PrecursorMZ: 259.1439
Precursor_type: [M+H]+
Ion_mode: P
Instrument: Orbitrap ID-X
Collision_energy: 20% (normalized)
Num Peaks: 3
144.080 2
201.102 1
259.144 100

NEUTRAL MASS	258.1368
FORMULA	C15H18N2O2
SMILES	Cc1cc(C(=O)N(C)C(C)CO)c2ccccc2n1
